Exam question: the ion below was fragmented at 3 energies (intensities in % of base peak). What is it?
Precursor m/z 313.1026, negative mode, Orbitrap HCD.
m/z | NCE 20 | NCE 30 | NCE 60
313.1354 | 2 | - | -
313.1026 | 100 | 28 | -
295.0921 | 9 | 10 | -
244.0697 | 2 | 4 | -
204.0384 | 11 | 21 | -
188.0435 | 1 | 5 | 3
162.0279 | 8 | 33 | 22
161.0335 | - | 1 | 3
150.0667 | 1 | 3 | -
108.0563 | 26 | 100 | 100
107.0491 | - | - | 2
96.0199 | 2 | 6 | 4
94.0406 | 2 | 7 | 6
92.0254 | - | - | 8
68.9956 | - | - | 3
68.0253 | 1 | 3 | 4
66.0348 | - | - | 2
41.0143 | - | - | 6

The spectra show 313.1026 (C12H12F3N6O-) as the strongest signal at low energy, with 108.0563 (C5H6N3-) taking its place at high energy.
What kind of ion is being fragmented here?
[M-H]-
Annotate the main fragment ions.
295.0921 C12H10F3N6-; 162.0279 C5H3F3N3-; 108.0563 C5H6N3-
Formula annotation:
C12H13F3N6O
What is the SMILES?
FC(F)(F)c1ccnc(NCC2CCC(c3ncn[nH]3)O2)n1
